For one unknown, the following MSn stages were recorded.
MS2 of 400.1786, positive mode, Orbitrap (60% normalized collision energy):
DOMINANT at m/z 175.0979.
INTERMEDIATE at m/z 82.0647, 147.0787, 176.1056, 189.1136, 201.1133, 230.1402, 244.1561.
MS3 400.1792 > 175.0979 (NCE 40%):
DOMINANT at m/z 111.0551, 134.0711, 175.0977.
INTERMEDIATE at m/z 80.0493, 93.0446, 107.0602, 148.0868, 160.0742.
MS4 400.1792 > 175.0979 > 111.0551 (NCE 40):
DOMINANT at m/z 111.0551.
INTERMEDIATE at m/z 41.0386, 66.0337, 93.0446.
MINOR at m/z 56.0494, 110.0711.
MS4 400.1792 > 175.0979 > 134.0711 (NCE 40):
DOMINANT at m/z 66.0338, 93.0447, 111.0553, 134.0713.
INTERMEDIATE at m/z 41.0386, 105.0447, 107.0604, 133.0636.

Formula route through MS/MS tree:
C20H26N5O2S+ -(C11H15NO2S)-> C9H11N4+ -(C2H3N)-> C7H8N3+
adduct: [M+H]+
formula: C20H25N5O2S
smiles: S(=O)(=O)(Cc1ccccc1)N(C)C1CCN(c2cc(C)nc3cc(C)nn23)C1
